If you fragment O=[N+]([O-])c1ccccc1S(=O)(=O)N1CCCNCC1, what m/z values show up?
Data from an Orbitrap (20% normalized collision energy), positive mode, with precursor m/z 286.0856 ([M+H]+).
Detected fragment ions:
+++ [over 30%] | 286.086
++ [5 to 30%] | 99.091
+ [up to 5%] | 44.049, 58.065
